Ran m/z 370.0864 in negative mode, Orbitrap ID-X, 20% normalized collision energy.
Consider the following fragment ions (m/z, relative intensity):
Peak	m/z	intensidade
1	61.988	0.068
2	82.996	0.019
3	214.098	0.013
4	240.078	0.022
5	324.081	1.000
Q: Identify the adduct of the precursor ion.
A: [M+HCOO]-
Q: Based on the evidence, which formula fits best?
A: C17H15N3O2S
Q: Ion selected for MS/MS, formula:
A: C18H16N3O4S-
Q: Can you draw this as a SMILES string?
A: CCOc1ccc(-c2cccc(NC(=O)c3cccs3)c2)nn1
